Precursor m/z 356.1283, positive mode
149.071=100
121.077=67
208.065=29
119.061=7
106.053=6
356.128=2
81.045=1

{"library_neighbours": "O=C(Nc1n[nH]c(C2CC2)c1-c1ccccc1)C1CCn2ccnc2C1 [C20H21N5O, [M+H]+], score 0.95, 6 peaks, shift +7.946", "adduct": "[M+H]+", "formula": "C18H18ClN5O", "rdbe": "12", "smiles": "Cc1[nH]nc(NC(=O)C2CCn3ccnc3C2)c1-c1ccc(Cl)cc1", "instrument": "Bruker timsTOF Pro 2", "collision_energy": "40 eV", "ccs": "192.7"}
